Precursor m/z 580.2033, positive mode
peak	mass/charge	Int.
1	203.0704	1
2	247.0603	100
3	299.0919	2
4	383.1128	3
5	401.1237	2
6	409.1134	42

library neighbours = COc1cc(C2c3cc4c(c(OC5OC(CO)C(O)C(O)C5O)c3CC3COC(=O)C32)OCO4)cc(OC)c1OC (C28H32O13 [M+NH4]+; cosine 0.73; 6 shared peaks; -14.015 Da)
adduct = [M+NH4]+
neutral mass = 562.1686
formula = C27H30O13
fragments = 409.1134 C19H21O10+; 383.1128 C21H19O7+; 247.0603 C13H11O5+
rdbe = 13
class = Lignans, neolignans and related compounds > Lignan glycosides
np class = Shikimates and Phenylpropanoids > Lignans > Arylnaphthalene and aryltetralin lignans
smiles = COc1cc(C2c3cc4c(c(OC5OC(CO)C(O)C(O)C5O)c3CC3COC(=O)C32)OCO4)cc(OC)c1O
name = alpha-peltatin-beta-D-glucoside
instrument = Orbitrap ID-X
collision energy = NCE 20
